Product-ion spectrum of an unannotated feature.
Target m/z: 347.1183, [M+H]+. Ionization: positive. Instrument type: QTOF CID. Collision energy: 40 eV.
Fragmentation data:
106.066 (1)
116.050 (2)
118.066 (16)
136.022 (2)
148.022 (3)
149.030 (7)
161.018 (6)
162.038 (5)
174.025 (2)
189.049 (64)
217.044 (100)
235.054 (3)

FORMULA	C16H18N4O3S
SMILES	c1cccc(N(C)c2nc(C(=O)N3CCOC(C(N)=O)C3)cs2)c1
